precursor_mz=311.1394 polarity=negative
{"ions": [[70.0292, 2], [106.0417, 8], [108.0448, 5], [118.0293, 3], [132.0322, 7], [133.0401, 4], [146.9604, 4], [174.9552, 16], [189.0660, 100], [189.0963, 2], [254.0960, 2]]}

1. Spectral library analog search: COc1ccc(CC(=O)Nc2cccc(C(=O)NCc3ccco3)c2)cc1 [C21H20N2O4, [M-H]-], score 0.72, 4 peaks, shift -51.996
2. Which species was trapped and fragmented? [M-H]-
3. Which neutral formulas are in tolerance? C10H24N4O5S (-0.2 ppm), C14H24F3O2P (+0.2 ppm), C12H21N6O2P (+1.0 ppm), C18H20N2O3 (-2.3 ppm), C11H20N8OS (-4.5 ppm); 18 CHNOPSFCl formulas within 5 ppm
4. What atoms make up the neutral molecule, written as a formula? C18H20N2O3
5. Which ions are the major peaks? 189.0660 C10H9N2O2-, 133.0401 C7H5N2O-, 132.0322 C7H4N2O-, 118.0293 C7H4NO-, 106.0417 C7H6O-
6. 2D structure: COc1ccc(CC(C)(O)CNc2nc3ccccc3o2)cc1
7. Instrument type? Orbitrap ID-X
8. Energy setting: 30% (normalized)
